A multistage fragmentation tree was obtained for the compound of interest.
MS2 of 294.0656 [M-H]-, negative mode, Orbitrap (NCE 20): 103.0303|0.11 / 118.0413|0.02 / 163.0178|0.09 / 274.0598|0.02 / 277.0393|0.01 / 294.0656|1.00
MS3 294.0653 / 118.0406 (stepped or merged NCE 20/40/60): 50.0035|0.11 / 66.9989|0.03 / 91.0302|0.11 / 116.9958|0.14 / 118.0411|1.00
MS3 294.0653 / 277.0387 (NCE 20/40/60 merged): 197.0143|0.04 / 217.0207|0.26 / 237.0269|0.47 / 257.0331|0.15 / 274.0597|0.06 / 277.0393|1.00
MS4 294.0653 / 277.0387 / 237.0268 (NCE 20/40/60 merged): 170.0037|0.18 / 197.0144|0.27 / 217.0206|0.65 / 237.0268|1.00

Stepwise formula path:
C14H8F4N3-, minus C8H4F4 gives C6H4N3-
C14H8F4N3-, minus H3N gives C14H5F4N2-, minus F2H2 gives C14H3F2N2-
1. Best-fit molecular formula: C14H9F4N3
2. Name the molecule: 5-({[3-fluoro-5-(trifluoromethyl)phenyl]methyl}amino)pyridine-2-carbonitrile
3. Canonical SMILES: N#Cc1ccc(NCc2cc(F)cc(C(F)(F)F)c2)cn1
